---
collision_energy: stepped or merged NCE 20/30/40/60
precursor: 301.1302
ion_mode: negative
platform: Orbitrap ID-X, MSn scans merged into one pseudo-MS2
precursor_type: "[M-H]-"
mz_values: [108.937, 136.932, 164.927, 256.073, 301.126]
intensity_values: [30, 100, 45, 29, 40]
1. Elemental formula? C15H18N4O3
2. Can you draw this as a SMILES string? CN(C)C(=O)C1CCCN1C(=O)c1cccc2[nH]c(=O)[nH]c12
